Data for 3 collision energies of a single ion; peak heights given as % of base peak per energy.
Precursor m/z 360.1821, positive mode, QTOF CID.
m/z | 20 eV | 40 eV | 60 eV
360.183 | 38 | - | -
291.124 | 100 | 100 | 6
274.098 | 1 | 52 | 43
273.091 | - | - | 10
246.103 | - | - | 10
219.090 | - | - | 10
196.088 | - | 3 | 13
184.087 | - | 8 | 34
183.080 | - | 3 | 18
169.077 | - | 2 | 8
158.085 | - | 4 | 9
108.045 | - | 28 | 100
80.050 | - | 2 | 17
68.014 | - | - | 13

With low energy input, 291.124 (C17H15N4O+) is the prominent product ion; with high energy input, 108.045 (C6H6NO+) is.
Adduct: [M+H]+
Formula: C21H21N5O
Smiles: Cc1c(C#N)c(NCc2cc(OC3CCNC3)ccn2)nc2ccccc12
